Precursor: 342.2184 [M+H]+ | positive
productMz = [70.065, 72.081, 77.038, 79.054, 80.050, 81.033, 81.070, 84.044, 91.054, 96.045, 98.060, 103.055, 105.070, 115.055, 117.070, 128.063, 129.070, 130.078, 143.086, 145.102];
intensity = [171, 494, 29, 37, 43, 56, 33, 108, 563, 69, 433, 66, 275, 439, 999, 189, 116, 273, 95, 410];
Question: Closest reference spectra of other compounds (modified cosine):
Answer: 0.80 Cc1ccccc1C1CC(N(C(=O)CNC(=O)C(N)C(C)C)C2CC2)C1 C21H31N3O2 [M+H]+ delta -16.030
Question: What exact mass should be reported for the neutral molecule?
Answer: 341.2103
Question: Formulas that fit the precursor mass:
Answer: C20H27N3O2 (+2.3 ppm), C13H24FN9O (+6.9 ppm), C17H31N3O2S (-7.5 ppm), C10H31N9S2 (-9.6 ppm); 29 CHNOPSFCl formulas within 10 ppm
Question: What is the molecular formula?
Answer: C20H27N3O2
Question: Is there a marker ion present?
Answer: 91.054 = benzyl/tropylium, 70.065 = pyrrolinium (proline/pyrrolidine immonium)
Question: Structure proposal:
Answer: O=C(NCCC1Cc2ccccc2C1)NCC1CC(=O)N(C2CC2)C1
Question: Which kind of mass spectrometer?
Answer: Bruker timsTOF Pro 2
Question: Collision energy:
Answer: 60 eV
Question: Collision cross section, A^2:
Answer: 176.1
